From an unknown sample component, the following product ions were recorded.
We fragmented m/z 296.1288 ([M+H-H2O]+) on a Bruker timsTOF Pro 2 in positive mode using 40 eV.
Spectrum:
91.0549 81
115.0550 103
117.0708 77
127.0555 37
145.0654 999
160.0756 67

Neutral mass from [M+H-H2O]+: 296.1288 + 17.0033 = 313.1321 Da.
Q: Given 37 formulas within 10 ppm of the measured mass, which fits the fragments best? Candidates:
C11H19N7O2S 0.0 ppm, 100%
C15H20FNO5 -1.5 ppm, 100%
C18H19NO4 +2.2 ppm, 100%
C8H17F2N7O4 +3.4 ppm, 100%
C13H20ClN5O2 +4.9 ppm, 100%
Fragment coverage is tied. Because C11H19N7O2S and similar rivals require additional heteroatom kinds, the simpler C18H19NO4 is chosen (+2.2 ppm; RDBE 10).
Peak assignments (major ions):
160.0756 C10H10NO+, loss of C8H8O2
145.0654 C10H9O+, loss of C8H9NO2
117.0708 C9H9+, loss of C9H9NO3
115.0550 C9H7+, loss of C9H11NO3
91.0549 C7H7+, loss of C11H11NO3
Fragment-to-structure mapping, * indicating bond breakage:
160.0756 *NCc1oc2ccccc2c1C
145.0654 *Cc1oc2ccccc2c1C
This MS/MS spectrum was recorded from Cc1c(CNC(=O)C2CC3(C2)CC3C(=O)O)oc2ccccc12, which has the formula C18H19NO4.
